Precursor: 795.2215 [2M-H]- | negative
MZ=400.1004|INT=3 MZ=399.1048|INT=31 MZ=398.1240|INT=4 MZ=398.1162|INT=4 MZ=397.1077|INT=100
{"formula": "C20H19ClN4O3", "fragments": "397.1077 C20H18ClN4O3-", "instrument": "Bruker timsTOF Pro 2", "collision_energy": "40 eV", "ccs": "271.5"}
